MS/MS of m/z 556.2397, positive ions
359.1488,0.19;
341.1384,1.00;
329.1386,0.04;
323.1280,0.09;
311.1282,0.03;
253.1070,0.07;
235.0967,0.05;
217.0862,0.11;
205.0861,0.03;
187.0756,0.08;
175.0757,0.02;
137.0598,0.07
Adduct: [M+NH4]+
Candidate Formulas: C26H34O12 (+1.6 ppm), C29H32F2N4S2 (+4.1 ppm), C30H35ClF4S (-4.7 ppm), C17H33F3N6O8S (+4.8 ppm); 230 CHNOPSFCl formulas within 5 ppm
Formula: C26H34O12
Class: Lignan glycosides
Np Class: Shikimates and Phenylpropanoids / Lignans / Arylnaphthalene and aryltetralin lignans
Name: (+)-Cycloolivil glucoside
Smiles: COc1cc2c(cc1O)C(c1ccc(OC3OC(CO)C(O)C(O)C3O)c(OC)c1)C(CO)C(O)(CO)C2
Reported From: Stereospermum cylindricum
Instrument: Orbitrap ID-X
Collision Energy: NCE 15%
